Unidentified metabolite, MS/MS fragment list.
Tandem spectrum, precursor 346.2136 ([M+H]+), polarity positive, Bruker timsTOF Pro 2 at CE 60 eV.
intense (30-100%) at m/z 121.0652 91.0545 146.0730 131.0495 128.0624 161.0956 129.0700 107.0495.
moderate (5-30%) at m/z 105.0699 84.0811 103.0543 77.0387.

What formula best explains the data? C19H27N3O3. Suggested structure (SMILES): COc1ccc(C2CCN(C(=O)NC3CCN(C(C)=O)CC3)C2)cc1.
